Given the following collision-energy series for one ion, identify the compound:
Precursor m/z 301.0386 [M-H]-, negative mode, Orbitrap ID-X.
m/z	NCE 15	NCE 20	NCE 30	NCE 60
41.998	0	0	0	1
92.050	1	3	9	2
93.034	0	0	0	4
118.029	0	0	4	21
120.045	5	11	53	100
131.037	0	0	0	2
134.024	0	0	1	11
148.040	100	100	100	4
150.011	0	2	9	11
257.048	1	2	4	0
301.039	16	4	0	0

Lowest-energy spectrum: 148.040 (C8H6NO2-) on top. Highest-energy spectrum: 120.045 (C7H6NO-) on top.
Q: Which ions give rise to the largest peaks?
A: 148.040 C8H6NO2-; 134.024 C7H4NO2-; 120.045 C7H6NO-; 118.029 C7H4NO-
Q: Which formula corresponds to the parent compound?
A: C15H11ClN2O3
Q: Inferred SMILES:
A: O=C(Cn1c(=O)oc2ccccc21)Nc1ccc(Cl)cc1
Q: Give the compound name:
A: N-(4-Chloro-phenyl)-2-(2-oxo-benzooxazol-3-yl)-acetamide
